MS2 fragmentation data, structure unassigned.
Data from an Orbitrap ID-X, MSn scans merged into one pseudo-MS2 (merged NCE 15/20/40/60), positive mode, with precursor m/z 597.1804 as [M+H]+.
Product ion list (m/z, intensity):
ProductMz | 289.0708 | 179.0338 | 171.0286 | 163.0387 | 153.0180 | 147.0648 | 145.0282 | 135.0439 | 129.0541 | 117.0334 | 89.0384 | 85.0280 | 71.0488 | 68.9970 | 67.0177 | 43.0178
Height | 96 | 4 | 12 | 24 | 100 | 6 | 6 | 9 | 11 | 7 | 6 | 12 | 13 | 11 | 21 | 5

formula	C27H32O15
name	Neoeriocitrin
smiles	CC1OC(OC2C(Oc3cc(O)c4c(c3)OC(c3ccc(O)c(O)c3)CC4=O)OC(CO)C(O)C2O)C(O)C(O)C1O
